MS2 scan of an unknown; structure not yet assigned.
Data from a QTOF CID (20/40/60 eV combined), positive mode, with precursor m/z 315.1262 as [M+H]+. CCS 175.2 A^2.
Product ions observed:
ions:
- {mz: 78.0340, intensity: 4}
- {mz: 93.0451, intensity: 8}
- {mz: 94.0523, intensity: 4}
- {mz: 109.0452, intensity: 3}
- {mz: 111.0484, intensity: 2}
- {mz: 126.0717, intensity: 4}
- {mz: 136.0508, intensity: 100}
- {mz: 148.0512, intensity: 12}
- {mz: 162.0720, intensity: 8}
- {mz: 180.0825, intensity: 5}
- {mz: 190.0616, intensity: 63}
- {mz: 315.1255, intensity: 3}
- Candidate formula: C16H15FN4O2
- Which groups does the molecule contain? amide, benzene ring, pyridine, aryl fluoride
- Inferred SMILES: Cc1ccc(NC(=O)CCn2nc3ccccn3c2=O)cc1F
